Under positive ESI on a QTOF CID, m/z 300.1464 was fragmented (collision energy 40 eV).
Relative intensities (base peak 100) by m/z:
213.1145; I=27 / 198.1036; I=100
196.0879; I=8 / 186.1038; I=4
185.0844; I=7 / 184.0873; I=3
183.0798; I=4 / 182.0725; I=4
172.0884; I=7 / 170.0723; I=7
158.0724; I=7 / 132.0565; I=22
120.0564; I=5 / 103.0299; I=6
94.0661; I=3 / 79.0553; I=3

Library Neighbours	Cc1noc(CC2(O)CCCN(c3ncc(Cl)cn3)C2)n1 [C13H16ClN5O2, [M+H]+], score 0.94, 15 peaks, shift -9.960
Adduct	[M+H]+
Neutral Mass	299.1382
Candidate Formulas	C10H20F3N5S (-0.1 ppm), C15H17N5O2 (+3.0 ppm), C14H22ClN3O2 (-3.1 ppm), C10H18ClN9 (+5.9 ppm), C12H18F5N3 (-9.9 ppm); 26 CHNOPSFCl formulas within 10 ppm
Formula	C15H17N5O2
Smiles	Cc1noc(CC2(O)CCCN(c3cccc(C#N)n3)C2)n1
